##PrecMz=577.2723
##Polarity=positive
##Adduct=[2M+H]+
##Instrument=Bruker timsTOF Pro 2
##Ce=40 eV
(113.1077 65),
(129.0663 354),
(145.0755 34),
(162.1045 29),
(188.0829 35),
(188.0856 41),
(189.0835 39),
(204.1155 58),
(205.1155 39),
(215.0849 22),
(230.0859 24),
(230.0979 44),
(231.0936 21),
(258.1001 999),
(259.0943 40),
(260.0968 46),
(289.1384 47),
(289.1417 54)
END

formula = C13H16N6O2
precursor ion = C26H33N12O4+
rdbe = 9
smiles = CNC(=O)NC(=O)CCn1nnc(-c2ccccc2C)n1
